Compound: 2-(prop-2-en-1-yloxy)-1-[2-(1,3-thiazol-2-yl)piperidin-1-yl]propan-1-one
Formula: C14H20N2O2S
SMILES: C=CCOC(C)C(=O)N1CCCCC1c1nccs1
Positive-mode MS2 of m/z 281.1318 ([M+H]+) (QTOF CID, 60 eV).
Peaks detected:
84.081 100 C5H10N+
86.006 45 C3H4NS+
110.097 28 C7H12N+
123.014 15 C6H5NS+
136.022 15 C7H6NS+
124.021 14 C6H6NS+
98.006 14 C4H4NS+
82.065 14 C5H8N+
112.021 7 C5H6NS+
152.053 6 C8H10NS+
99.014 6 C4H5NS+
150.037 5 C8H8NS+
70.066 4 C4H8N+
80.050 3 C5H6N+
67.054 2 C5H7+
